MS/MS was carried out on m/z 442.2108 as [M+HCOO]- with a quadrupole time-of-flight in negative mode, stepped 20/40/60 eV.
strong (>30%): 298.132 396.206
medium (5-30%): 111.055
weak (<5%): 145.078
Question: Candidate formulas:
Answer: C11H25F6N9 (-2.8 ppm), C21H27N5O3 (+3.0 ppm), C20H31NO7 (+6.4 ppm), C26H27N3O (-7.1 ppm); 55 CHNOPSFCl formulas within 10 ppm
Question: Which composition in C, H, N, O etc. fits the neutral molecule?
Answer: C21H27N5O3
Question: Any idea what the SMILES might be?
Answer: Cc1nn(C)c(OCC2CCCCO2)c1C(=O)NCc1ccc2cnn(C)c2c1
